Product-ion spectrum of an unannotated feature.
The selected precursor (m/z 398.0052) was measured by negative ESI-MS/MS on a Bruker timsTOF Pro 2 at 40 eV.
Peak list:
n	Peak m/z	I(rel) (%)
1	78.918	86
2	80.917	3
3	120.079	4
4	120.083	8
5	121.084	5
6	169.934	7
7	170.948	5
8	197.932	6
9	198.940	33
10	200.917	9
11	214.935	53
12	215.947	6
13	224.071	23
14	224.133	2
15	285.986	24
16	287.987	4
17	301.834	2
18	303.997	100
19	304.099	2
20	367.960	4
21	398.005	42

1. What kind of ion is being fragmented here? [M-H]-
2. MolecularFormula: C16H18BrNO4S
3. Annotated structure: COc1cc(S(=O)(=O)Nc2cccc(C)c2C)c(OC)cc1Br
